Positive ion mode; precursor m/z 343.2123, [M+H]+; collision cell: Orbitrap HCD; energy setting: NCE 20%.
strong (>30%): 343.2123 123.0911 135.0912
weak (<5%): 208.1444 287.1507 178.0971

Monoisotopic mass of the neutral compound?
342.2056
What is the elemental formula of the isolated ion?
C19H27N4O2+
Fragment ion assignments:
287.1507 C15H19N4O2+, 135.0912 C8H11N2+, 123.0911 C7H11N2+
What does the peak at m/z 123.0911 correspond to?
C7H11N2+
What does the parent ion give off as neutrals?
C4H8 (butene) to 287.1507
What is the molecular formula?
C19H26N4O2
Double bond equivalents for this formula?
9
Can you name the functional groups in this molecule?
urea; benzene ring; pyrazole
Structure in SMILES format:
CCCCOc1ccc(NC(=O)NCc2cnn3c2CCCC3)cc1
